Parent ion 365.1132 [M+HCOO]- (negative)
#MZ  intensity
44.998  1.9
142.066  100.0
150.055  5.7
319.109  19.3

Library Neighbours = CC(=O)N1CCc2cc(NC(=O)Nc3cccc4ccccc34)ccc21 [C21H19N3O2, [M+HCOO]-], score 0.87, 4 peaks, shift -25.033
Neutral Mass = 320.1161
Candidate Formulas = C10H22ClFN2O6 (-0.1 ppm), C11H17F5N2O3 (-2.9 ppm), C9H17ClF4N6 (+3.3 ppm), C19H16N2O3 (-3.4 ppm), C12H21N2O6P (+4.0 ppm); 30 CHNOPSFCl formulas within 5 ppm
Formula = C19H16N2O3
Groups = urea; benzene ring
Smiles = O=C(Nc1ccc2c(c1)OCCO2)Nc1cccc2ccccc12
Name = N-(2,3-dihydro-1,4-benzodioxin-6-yl)-N'-(1-naphthyl)urea
Instrument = Orbitrap ID-X
Collision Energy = NCE 20
